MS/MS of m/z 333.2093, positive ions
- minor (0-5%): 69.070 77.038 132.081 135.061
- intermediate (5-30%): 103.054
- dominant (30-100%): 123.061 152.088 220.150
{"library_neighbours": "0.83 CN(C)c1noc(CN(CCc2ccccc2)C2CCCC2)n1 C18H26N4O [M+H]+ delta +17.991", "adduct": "[M+H]+", "candidate_formulas": "C10H27ClF2N8 (+1.5 ppm), C18H25FN4O (+2.4 ppm), C8H26F2N10S (-3.1 ppm), C13H28N6O2S (+7.8 ppm); 22 CHNOPSFCl formulas within 10 ppm", "formula": "C18H25FN4O", "rdbe": "8", "groups": "tertiary amine, benzene ring, aryl fluoride", "smiles": "c1ccc(CCN(Cc2nc(N(C)C)no2)C2CCCC2)cc1F", "instrument": "Bruker timsTOF Pro 2", "collision_energy": "40 eV", "ccs": "176.0"}
